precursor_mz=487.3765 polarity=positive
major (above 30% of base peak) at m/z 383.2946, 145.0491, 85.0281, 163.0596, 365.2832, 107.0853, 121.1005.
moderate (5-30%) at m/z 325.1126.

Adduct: [M+H-H2O]+
Formula: C31H52O5
Precursor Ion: C31H51O4+
Class: Lipids and lipid-like molecules > Prenol lipids
Name: 25-MethoxyalisolA
Smiles: COC(C)(C)C(O)C(O)CC(C)C1=C2CC(O)C3C4(C)CCC(=O)C(C)(C)C4CCC3(C)C2(C)CC1
Reported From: Alisma plantago-aquatica
Instrument: Orbitrap ID-X, MSn scans merged into one pseudo-MS2
Collision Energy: stepped or merged NCE 15/20/40/60
